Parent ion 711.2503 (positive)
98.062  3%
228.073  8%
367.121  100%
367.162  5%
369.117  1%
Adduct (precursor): [2M+Na]+. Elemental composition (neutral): C17H20N4O2S. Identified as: N-[1-(2,4-dimethyl-1,3-thiazol-5-yl)ethyl]-3-(2-oxoimidazolidin-1-yl)benzamide. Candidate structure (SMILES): Cc1nc(C)c(C(C)NC(=O)c2cccc(N3CCNC3=O)c2)s1. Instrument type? Bruker timsTOF Pro 2. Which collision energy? 40 eV. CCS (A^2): 255.0.
